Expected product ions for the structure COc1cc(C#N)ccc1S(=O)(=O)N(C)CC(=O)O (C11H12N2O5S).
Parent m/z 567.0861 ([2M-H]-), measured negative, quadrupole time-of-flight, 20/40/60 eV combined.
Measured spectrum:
102.036	34	C7H4N-
132.046	19	C8H6NO-
148.042	2
196.007	49	C8H6NO3S-
283.039	100	C11H11N2O5S-
Collision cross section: 213.5
